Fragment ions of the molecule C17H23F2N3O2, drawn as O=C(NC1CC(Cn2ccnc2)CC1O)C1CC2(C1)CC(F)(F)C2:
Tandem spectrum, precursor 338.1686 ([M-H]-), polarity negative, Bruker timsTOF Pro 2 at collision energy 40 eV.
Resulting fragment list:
   Ion m/z   Relative      label
   67.0298        100    C3H3N2-
   91.0534          7
   92.0493          6     C6H6N-
   93.0341          5     C6H5O-
  119.0488          3
  119.0520          3
  133.0482          3
  134.0609         49    C8H8NO-
  154.0675         44   C8H9FNO-
  172.0809          3
  174.0710          4
  174.0736          8 C8H10F2NO-
  215.0752          6
  228.1014          3
  268.1154         15
  270.1282          3
  280.1438          7
  298.1538          6
  298.1639          6
  338.1725          5 C17H22F2N3O2-
